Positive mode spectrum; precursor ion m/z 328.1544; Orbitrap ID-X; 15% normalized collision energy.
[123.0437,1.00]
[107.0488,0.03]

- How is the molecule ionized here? [M+H]+
- Neutral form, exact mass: 327.1471
- Empirical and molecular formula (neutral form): C19H21NO4
- MS2 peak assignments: 123.0437 C7H7O2+
- Candidate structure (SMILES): Cc1coc(C)c1C(=O)CC1(O)C(=O)N(C(C)C)c2ccccc21
- What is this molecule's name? 3-[2-(2,4-dimethylfuran-3-yl)-2-oxoethyl]-3-hydroxy-1-(propan-2-yl)-1,3-dihydro-2H-indol-2-one
